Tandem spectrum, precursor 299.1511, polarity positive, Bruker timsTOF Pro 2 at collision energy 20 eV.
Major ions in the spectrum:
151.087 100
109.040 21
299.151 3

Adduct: [M+H]+
Candidate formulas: C9H18N10S (+0.5 ppm), C16H18N4O2 (+2.8 ppm), C12H26O6S (-4.0 ppm); 28 CHNOPSFCl formulas within 10 ppm
Suggest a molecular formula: C16H18N4O2
What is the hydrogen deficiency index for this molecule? 10
Can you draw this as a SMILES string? COc1ccccc1-c1noc(-c2cnn(C(C)C)c2C)n1
Annotated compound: 3-(2-methoxyphenyl)-5-[5-methyl-1-(propan-2-yl)-1H-pyrazol-4-yl]-1,2,4-oxadiazole
